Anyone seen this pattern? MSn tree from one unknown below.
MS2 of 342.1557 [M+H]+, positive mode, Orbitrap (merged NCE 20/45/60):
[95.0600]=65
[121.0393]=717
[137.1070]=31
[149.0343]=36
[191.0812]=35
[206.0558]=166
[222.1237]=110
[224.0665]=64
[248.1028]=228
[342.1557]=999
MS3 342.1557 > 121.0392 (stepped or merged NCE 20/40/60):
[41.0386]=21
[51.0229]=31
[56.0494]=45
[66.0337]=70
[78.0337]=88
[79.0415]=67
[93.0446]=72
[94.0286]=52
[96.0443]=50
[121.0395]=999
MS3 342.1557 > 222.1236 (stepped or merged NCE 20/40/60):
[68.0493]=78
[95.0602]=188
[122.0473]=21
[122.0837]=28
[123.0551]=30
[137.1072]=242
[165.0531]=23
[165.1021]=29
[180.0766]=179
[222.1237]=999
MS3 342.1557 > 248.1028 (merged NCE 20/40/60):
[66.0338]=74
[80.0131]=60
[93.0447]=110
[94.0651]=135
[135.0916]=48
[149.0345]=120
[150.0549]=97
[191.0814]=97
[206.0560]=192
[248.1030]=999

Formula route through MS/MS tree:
C17H20N5O3+ -(C11H15N3O2)-> C6H5N2O+
C17H20N5O3+ -(C6H4N2O)-> C11H16N3O2+
C17H20N5O3+ -(C5H6N2)-> C12H14N3O3+
Question: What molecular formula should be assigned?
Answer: C17H19N5O3
Question: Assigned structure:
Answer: CCCn1c(C(=O)Nc2cccnc2)cc2c(=O)n(C)c(=O)n(C)c21
